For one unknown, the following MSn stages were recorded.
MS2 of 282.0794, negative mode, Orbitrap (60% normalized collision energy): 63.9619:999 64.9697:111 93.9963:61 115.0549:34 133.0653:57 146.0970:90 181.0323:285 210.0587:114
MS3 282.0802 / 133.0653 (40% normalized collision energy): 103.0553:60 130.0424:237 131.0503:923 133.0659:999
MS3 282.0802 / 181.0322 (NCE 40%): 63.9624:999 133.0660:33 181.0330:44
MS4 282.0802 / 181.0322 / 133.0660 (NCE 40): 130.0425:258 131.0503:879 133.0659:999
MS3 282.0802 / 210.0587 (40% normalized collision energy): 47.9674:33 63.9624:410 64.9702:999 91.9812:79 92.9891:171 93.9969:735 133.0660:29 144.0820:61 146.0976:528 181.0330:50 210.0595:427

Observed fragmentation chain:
C13H16NO4S-, minus C4H7NO2 gives C9H9O2S-, minus OS gives C9H9O-
C13H16NO4S-, minus C3H4O2 gives C10H12NO2S-
- Which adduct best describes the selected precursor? [M-H]-
- Which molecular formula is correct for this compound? C13H17NO4S
- SMILES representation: OC(=O)C(C)N(C)S(=O)(=O)c1ccc2c(c1)CCC2
